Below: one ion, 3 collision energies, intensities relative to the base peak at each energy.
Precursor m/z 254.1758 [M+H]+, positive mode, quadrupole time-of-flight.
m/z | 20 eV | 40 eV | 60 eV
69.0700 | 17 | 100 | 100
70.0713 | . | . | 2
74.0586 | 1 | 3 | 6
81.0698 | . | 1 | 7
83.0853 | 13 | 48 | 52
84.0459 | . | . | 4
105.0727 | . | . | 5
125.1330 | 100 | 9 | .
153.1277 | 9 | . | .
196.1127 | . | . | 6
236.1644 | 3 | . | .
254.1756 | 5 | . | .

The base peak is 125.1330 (C9H17+) when the collision energy is low and 69.0700 (C5H9+) when it is high.
Q: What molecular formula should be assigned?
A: C14H23NO3
Q: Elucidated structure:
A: CC1CC(C(=O)NC2CCOC2=O)CC(C)(C)C1
